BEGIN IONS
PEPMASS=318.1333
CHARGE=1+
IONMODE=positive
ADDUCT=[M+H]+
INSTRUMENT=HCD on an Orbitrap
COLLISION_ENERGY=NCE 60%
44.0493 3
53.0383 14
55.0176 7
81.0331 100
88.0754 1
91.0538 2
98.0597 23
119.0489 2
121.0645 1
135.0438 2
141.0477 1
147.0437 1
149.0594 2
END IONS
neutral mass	317.1263
precursor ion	C17H20NO5+
fragments	98.0597 C5H8NO+, 81.0331 C5H5O+, 55.0176 C3H3O+, 53.0383 C4H5+
formula	C17H19NO5
rdbe	9
groups	amide; methoxy; benzene ring; furan
smiles	COCCN(Cc1ccoc1)C(=O)C1COc2ccccc2O1
